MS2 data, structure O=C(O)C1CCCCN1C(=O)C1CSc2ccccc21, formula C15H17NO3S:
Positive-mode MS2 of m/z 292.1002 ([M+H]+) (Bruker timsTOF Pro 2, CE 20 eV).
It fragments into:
292.101:0.30 = C15H18NO3S+; 274.090:0.03 = C15H16NO2S+; 246.096:0.11 = C14H16NOS+; 135.027:0.73 = C8H7S+; 130.087:1.00 = C6H12NO2+; 84.082:0.16 = C5H10N+
